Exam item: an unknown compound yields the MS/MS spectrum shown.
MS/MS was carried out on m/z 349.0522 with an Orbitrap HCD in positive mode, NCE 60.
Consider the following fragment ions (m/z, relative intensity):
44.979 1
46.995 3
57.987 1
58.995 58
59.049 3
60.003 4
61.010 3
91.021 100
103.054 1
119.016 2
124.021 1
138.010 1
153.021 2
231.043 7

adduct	[M+H]+
formula	C15H13ClN4O2S
smiles	C(C)(Sc1ccc2nnc(-c3ccc(Cl)cc3)n2n1)C(=O)OC
